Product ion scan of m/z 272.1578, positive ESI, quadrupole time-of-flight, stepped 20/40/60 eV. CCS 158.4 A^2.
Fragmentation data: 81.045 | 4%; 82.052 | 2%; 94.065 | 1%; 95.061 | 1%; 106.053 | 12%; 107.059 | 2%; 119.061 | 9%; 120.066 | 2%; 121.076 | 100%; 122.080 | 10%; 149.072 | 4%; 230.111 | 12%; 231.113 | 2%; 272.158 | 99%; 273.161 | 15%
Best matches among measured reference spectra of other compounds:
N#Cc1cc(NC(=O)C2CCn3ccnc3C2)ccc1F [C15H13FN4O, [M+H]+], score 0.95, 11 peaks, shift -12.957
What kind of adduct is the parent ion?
[M+H]+
Molecular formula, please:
C13H19F2N3O
Proposed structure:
CC(C)N(CC(F)F)C(=O)C1CCn2ccnc2C1
